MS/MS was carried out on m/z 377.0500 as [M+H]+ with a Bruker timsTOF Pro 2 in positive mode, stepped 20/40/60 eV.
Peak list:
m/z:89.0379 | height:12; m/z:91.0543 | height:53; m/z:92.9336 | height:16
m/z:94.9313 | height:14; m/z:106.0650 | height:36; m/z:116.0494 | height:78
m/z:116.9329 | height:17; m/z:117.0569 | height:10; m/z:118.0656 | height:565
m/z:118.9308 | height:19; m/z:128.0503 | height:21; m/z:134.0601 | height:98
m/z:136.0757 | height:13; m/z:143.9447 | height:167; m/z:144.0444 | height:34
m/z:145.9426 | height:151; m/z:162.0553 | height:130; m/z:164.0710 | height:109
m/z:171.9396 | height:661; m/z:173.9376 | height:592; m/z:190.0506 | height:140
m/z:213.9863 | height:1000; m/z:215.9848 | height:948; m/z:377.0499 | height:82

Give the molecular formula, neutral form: C17H17BrN2O3. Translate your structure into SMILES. CC(C)n1cc(Br)cc1C(=O)N1CC(C(=O)O)c2ccccc21.
